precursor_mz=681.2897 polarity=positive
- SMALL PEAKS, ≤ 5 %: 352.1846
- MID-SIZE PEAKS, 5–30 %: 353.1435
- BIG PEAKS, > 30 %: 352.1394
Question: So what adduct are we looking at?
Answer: [2M+Na]+
Question: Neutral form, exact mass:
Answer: 329.1488
Question: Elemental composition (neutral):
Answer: C16H19N5O3
Question: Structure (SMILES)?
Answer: COc1ccnc(N2CCN(C(=O)c3cc(C4CC4)on3)CC2)n1
Question: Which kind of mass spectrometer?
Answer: Bruker timsTOF Pro 2
Question: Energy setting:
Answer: 40 eV
Question: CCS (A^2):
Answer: 275.4
